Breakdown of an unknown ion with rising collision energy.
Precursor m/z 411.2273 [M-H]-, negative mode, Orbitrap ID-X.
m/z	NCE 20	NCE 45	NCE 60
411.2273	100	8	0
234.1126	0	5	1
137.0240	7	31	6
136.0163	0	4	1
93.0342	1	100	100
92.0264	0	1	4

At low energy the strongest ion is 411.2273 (C24H31N2O4-), but at high energy 93.0342 (C6H5O-) outgrows it.
Fragments: 137.0240 C7H5O3-; 93.0342 C6H5O-
Formula: C24H32N2O4
Class: Benzoic acids and derivatives
Smiles: O=C(NC1CCC(Oc2ccc(C(=O)O)cc2)CC1)NC12CC3CC(CC(C3)C1)C2
Name: trans-AUCB
